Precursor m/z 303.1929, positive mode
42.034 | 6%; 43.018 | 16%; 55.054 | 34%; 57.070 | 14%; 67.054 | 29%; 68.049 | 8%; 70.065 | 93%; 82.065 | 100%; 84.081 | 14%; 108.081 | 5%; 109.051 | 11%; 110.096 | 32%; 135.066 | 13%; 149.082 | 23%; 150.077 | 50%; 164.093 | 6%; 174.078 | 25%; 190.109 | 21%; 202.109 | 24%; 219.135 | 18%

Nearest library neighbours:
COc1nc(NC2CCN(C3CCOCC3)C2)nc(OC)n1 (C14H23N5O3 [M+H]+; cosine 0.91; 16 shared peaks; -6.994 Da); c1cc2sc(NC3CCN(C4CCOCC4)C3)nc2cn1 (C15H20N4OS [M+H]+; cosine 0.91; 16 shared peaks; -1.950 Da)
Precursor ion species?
[M+H]+
Formula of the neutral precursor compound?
C15H22N6O
Which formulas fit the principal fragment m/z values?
150.077 C6H8N5+; 82.065 C5H8N+; 70.065 C4H8N+
In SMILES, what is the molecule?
Cc1nnc2c(NC3CCN(C4CCOCC4)C3)nccn12
Instrument:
Orbitrap ID-X
Which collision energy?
60% (normalized)
